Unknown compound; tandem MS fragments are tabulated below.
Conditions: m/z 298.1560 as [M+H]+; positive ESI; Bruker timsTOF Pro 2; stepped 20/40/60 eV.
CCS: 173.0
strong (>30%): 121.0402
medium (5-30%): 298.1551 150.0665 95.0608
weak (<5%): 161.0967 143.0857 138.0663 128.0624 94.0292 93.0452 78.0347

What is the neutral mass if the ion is [M+H]+? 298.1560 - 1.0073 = 297.1487 Da.
Mass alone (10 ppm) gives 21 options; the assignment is C17H19N3O2, error +3.4 ppm, RDBE 10.
Sub-formulas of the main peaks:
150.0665 C7H8N3O+, loss of C10H12O
138.0663 C6H8N3O+, loss of C11H12O
121.0402 C6H5N2O+, loss of C11H15NO
95.0608 C5H7N2+, loss of C12H13NO2
78.0347 C5H4N+, loss of C12H16N2O2
Candidate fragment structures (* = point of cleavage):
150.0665 *CNC(=O)Nc1cccnc1
138.0663 *NC(=O)Nc1cccnc1
121.0402 *C(=O)Nc1cccnc1
95.0608 *Nc1cccnc1
Answer: 3-{[(2R,3S)-2-phenyloxolan-3-yl]methyl}-1-(pyridin-3-yl)urea; C17H19N3O2; O=C(NCC1CCOC1c1ccccc1)Nc1cccnc1
Chiral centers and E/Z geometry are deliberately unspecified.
